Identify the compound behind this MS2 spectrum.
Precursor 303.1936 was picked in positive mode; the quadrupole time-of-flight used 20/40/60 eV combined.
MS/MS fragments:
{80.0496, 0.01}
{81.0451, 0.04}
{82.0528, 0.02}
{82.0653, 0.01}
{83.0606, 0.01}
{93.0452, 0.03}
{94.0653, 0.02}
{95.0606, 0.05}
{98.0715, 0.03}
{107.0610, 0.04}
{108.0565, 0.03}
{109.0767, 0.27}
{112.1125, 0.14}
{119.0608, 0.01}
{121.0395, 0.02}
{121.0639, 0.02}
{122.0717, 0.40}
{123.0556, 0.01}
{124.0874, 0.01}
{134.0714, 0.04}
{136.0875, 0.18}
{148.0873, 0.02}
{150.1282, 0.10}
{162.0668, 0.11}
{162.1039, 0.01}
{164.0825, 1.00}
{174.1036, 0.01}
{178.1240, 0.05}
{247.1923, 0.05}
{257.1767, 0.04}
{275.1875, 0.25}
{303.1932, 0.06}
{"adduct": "[M+H]+", "formula": "C15H22N6O", "smiles": "Cc1c(C(=O)N2CC(C)(C)CC2C)nnn1-c1ccn(C)n1", "name": "5-methyl-1-(1-methyl-1H-pyrazol-3-yl)-4-(2,4,4-trimethylpyrrolidine-1-carbonyl)-1H-1,2,3-triazole"}
